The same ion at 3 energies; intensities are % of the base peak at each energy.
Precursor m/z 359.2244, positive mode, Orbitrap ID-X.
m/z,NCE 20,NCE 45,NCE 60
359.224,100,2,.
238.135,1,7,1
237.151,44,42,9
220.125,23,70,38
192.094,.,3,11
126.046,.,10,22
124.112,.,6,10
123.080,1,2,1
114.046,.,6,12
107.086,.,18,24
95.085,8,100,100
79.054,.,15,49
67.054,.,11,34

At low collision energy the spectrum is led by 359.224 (C20H28FN4O+); at high energy, 95.085 (C7H11+) takes over.
{"adduct": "[M+H]+", "fragments": "237.151 C12H18FN4+, 220.125 C12H15FN3+, 192.094 C10H11FN3+, 126.046 C5H5FN3+, 124.112 C8H14N+, 114.046 C4H5FN3+, 107.086 C8H11+, 95.085 C7H11+", "formula": "C20H27FN4O", "smiles": "O=C(NC12CCCC1N(c1cc(F)ncn1)CCC2)C1CC2CCCC21"}
